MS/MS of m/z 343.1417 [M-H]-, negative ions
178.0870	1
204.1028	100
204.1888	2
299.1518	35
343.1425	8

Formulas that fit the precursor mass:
C17H20N4O4 (+1.5 ppm), C17H20F4N2O (-6.4 ppm), C19H24ClF3 (-8.4 ppm); 63 CHNOPSFCl formulas within 10 ppm
What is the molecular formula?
C17H20N4O4
Which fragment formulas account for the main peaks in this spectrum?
299.1518 C16H19N4O2-; 204.1028 C12H14NO2-
Functional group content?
carboxylic acid, amide, benzene ring
Structure, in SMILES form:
CCCOc1cccc(C(=O)N2Cc3nnc(C)n3CC2C(=O)O)c1
Instrument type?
Bruker timsTOF Pro 2
Which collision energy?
20 eV
CCS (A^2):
182.8
